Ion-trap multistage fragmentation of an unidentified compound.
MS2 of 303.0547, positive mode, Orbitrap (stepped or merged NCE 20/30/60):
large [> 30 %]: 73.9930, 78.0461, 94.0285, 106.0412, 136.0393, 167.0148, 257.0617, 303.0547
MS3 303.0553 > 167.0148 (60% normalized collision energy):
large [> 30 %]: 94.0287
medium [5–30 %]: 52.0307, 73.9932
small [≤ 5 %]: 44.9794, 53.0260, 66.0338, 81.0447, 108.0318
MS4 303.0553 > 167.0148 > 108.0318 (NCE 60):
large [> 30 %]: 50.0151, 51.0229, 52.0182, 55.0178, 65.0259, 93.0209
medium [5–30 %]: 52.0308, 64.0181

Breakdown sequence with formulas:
C13H11N4O3S+ -(C7H6NO2)-> C6H5N3OS+ -(CHNS)-> C5H4N2O+
Question: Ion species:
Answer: [M+H]+
Question: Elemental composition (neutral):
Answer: C13H10N4O3S
Question: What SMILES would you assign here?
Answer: O=[N+]([O-])c1ccc(CSc2n[nH]c(-c3ccco3)n2)cc1
